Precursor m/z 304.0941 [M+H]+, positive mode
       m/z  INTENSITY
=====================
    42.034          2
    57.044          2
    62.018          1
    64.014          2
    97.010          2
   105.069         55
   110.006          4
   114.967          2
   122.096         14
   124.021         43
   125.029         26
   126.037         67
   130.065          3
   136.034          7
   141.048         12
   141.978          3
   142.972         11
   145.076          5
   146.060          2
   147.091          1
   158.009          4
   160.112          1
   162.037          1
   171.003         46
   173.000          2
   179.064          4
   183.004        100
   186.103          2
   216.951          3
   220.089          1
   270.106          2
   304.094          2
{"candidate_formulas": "C15H17N3S2 (+1.4 ppm), C12H18FN3OS2 (-2.3 ppm), C14H22ClNS2 (-4.6 ppm); 24 CHNOPSFCl formulas within 5 ppm", "formula": "C15H17N3S2", "smiles": "C(CNC(=S)NN=C(C)c1cccs1)c1ccccc1", "name": "1-(2-thienyl)ethanone N-(2-phenylethyl)thiosemicarbazone", "instrument": "Orbitrap ID-X", "collision_energy": "30% (normalized)"}
